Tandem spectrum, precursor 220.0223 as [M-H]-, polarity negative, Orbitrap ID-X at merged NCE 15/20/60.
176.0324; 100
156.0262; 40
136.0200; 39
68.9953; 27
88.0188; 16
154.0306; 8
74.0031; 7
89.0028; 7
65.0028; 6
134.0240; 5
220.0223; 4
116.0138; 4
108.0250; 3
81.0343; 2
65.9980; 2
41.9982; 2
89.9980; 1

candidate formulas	C5H11Cl2F2N3 (-1.1 ppm), C14H7NS (-1.6 ppm), C8H6F3NO3 (-1.8 ppm); 5 CHNOPSFCl formulas within 5 ppm
formula	C8H6F3NO3
fragments	176.0324 C7H5F3NO-; 156.0262 C7H4F2NO-; 154.0306 C7H5FNO2-; 136.0200 C7H3FNO-; 89.0028 C6HO-; 88.0188 C6H2N-; 74.0031 C5N-; 68.9953 CF3-
groups	carboxylic acid, pyridine, trifluoromethyl
smiles	O=C(O)c1cccn(CC(F)(F)F)c1=O
name	2-Oxo-1-(2,2,2-trifluoroethyl)-1,2-dihydropyridine-3-carboxylic acid
